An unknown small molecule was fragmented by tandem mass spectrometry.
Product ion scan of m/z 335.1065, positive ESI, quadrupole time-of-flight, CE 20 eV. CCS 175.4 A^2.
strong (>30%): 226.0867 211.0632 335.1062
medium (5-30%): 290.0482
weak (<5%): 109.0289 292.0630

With [M+H]+ as the ion type, we get M = 335.1065 - 1.0073 = 334.0992.
85 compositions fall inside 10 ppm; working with C16H18N2O4S (+1.5 ppm; RDBE 9).
Breaking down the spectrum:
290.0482 C14H12NO4S+, loss of dimethylamine or ethylamine (C2H7N)
226.0867 C14H12NO2+, loss of C2H7NO2S
211.0632 C13H9NO2+, loss of C3H10NO2S
109.0289 C6H5O2+, loss of C10H14N2O2S
This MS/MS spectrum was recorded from c12ccc(S(=O)(=O)NCC)cc1N(C(=O)c1occc1C)CC2, which has the formula C16H18N2O4S.
